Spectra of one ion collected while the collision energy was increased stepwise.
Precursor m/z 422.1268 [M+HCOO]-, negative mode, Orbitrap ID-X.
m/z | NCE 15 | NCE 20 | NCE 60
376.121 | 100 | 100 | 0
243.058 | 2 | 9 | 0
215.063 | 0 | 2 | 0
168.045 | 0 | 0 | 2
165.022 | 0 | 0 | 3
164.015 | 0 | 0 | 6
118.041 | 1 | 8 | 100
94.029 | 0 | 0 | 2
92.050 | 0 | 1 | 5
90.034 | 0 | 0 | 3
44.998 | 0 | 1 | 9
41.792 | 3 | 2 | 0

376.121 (C20H15FN5O2-) is most intense at low collision energy but is overtaken by 118.041 (C6H4N3-) at high collision energy.
{"fragments": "376.121 C20H15FN5O2-; 118.041 C6H4N3-", "formula": "C20H16FN5O2", "smiles": "O=C(Cn1nnc2ccccc21)NCc1ccc(Oc2cccnc2)c(F)c1"}
